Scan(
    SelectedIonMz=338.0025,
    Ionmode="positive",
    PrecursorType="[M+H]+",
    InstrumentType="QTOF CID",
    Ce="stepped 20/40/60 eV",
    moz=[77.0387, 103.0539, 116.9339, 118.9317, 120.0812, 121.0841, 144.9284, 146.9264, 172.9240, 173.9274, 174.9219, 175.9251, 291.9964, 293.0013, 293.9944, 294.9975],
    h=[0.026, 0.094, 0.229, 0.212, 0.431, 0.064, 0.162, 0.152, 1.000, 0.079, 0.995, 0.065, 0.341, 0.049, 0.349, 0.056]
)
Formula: C14H12BrNO4
Name: (2S)-2-[(5-bromofuran-3-yl)formamido]-3-phenylpropanoic acid
Smiles: O=C(NC(Cc1ccccc1)C(=O)O)c1coc(Br)c1
